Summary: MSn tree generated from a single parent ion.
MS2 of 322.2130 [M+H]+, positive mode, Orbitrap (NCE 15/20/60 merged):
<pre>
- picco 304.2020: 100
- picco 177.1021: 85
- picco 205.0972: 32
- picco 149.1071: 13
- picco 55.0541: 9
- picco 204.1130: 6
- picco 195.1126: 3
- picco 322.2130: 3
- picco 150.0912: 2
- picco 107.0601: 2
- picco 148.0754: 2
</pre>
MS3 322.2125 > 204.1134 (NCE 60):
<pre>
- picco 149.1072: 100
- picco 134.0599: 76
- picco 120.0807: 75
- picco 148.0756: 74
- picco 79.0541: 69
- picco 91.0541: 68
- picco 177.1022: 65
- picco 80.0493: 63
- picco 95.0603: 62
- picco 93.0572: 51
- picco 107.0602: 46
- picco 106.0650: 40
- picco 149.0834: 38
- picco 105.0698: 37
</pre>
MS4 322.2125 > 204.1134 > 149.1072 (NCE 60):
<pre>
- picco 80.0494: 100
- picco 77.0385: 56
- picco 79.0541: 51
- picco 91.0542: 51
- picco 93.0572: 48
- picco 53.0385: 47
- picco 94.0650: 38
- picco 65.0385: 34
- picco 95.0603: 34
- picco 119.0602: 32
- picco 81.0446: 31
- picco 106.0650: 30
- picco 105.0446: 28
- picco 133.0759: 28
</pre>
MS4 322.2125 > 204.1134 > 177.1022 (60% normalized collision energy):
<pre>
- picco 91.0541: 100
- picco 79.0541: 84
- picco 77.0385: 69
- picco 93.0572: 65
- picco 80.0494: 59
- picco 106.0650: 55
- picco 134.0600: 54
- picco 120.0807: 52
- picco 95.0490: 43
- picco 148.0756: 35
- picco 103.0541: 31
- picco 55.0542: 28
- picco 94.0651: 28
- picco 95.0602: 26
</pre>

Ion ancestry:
C17H28N3O3+ -(C6H14O2)-> C11H14N3O+ -(C2HNO)-> C9H13N2+
C17H28N3O3+ -(C6H14O2)-> C11H14N3O+ -(CHN)-> C10H13N2O+
{"formula": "C17H27N3O3", "smiles": "CCC(C)C(CO)NC(=O)Cn1nc2c(cc1=O)CCCCC2"}
